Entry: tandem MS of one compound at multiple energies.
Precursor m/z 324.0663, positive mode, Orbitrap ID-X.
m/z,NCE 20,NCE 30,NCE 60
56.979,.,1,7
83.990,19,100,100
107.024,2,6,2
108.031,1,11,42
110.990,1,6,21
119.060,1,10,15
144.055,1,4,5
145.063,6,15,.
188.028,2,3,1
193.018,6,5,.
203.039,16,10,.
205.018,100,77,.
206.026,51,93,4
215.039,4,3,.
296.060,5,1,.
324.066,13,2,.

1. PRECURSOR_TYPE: [M+H]+
2. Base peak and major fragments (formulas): 206.026 C8H6N4OS+, 205.018 C8H5N4OS+
3. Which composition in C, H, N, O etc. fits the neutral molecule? C14H9N7OS
4. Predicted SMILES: c1cccc2c1nnn2Cc1nnc2sc(-c3ccco3)nn12
